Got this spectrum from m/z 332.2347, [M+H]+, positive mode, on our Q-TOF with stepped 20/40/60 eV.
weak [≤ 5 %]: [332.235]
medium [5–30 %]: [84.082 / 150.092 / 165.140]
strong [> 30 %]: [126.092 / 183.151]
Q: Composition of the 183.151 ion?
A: C10H19N2O+
Q: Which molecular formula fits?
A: C19H29N3O2
Q: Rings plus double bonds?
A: 7
Q: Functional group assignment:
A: amide; pyrrolidine
Q: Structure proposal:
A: CC(=O)N(CC1CCCN1C(=O)c1cc(CC(C)C)c[nH]1)C1CC1
Q: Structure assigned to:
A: N-cyclopropyl-N-({1-[4-(2-methylpropyl)-1H-pyrrole-2-carbonyl]pyrrolidin-2-yl}methyl)acetamide
